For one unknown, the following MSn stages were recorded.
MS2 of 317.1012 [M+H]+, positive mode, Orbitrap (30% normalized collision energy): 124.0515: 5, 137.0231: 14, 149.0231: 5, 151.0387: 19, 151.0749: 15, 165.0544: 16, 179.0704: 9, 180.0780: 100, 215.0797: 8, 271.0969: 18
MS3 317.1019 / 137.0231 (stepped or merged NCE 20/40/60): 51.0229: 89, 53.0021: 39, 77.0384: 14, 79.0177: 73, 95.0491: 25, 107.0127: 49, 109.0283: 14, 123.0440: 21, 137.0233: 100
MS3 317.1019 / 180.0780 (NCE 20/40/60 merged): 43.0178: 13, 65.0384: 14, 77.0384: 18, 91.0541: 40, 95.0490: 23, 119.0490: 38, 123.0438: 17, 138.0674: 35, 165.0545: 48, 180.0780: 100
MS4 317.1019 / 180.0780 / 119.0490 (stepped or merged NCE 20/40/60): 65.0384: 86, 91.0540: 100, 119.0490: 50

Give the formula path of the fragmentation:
C17H17O6+, minus C10H12O3 gives C7H5O3+
C17H17O6+, minus C7H5O3 gives C10H12O3+, minus C2H5O2 gives C8H7O+
Determine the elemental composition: C17H16O6. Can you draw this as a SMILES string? c1cc(C(=O)COc2ccc3c(c2)OCO3)cc(OC)c1OC.
